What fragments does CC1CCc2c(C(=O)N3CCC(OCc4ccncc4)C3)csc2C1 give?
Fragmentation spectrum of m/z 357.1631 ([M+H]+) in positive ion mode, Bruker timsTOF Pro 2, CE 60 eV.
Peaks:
peak_mz	RA	ion
92.051	154	C6H6N+
97.011	109	C5H5S+
115.055	131
117.071	238
123.027	101	C7H7S+
149.043	102	C9H9S+
151.058	272	C9H11S+
179.053	999	C10H11OS+
